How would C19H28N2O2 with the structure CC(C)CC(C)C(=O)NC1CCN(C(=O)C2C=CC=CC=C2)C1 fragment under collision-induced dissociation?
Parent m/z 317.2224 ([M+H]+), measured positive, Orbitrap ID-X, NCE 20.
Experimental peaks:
{"moz": [70.065, 85.101, 87.091, 91.054, 119.049, 181.170, 182.154, 188.107, 199.180, 205.134, 206.118, 225.160, 317.223], "intensity": [33, 19, 20, 24, 36, 7, 22, 2, 100, 86, 7, 14, 36], "assignment": ["C4H8N+", "C6H13+", "C4H11N2+", "C7H7+", "C8H7O+", "C11H21N2+", "C11H20NO+", "C12H14NO+", "C11H23N2O+", "C12H17N2O+", "C12H16NO2+", "C12H21N2O2+", "C19H29N2O2+"]}
